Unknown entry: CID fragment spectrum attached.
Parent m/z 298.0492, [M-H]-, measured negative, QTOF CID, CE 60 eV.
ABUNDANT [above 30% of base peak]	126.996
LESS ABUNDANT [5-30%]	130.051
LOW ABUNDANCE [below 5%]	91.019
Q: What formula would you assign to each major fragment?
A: 130.051 C5H8NO3-, 126.996 C6H4ClO-
Q: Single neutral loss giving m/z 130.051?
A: C8H5ClO2
Q: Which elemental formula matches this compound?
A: C13H14ClNO5
Q: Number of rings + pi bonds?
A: 7
Q: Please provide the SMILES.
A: O=C(O)C1CN(C(=O)COc2ccccc2Cl)CCO1
